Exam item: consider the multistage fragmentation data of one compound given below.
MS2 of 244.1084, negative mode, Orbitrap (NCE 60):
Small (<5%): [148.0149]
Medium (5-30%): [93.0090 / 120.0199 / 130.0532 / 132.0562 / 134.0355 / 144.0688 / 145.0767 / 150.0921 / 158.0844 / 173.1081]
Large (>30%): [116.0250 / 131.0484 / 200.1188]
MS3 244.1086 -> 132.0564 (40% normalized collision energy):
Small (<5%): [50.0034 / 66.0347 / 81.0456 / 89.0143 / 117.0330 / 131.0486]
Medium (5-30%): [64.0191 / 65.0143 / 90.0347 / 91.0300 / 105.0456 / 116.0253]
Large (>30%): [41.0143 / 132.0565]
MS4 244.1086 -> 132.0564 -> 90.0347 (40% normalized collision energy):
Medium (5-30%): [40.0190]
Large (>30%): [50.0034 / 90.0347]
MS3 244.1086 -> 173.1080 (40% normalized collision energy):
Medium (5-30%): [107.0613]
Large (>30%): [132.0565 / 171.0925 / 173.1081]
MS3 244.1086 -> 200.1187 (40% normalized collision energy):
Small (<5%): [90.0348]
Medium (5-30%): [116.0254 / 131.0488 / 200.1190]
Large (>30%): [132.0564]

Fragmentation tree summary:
C13H14N3O2- -(C6H8O2)-> C7H6N3- -(CH2N2)-> C6H4N-
C13H14N3O2- -(CO2)-> C12H14N3-
Which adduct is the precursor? [M-H]-. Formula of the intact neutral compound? C13H15N3O2. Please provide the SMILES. Cc1cc(C(=O)O)c2cnn(C3CCCC3)c2n1.
